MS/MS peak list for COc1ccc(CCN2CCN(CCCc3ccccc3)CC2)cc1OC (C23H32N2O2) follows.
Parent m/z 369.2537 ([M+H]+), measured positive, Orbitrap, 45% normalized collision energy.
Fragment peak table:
70.065 (18, C4H8N+), 98.084 (2, C5H10N2+), 105.070 (4, C8H9+), 133.065 (4, C9H9O+), 135.080 (2, C9H11O+), 150.068 (24, C9H10O2+), 165.091 (100, C10H13O2+), 217.170 (26, C14H21N2+)
